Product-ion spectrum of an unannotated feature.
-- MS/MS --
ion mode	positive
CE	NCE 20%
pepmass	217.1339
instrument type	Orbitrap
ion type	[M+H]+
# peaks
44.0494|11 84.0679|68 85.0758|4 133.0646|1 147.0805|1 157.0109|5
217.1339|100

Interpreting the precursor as [M+H]+ gives M = 217.1339 - 1.0073, i.e. 216.1266 Da.
My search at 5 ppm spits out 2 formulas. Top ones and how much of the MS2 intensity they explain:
C13H16N2O +1.7 ppm, 94%
C10H17FN2O2 -3.6 ppm, 91%
Parsimony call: C13H16N2O (+1.7 ppm, RDBE 7) beats C10H17FN2O2, which covers the fragments equally but needs more heteroatom kinds.
Fragment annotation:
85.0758 C4H9N2+, loss of C9H8O
84.0679 C4H8N2+, loss of C9H9O
44.0494 C2H6N+, loss of C11H11NO
Explained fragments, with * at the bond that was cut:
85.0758 *CC1=NCCN1
84.0679 *CC1=NCCN1
Assigned: cirazoline / C13H16N2O / c1ccc(C2CC2)c(OCC2=NCCN2)c1
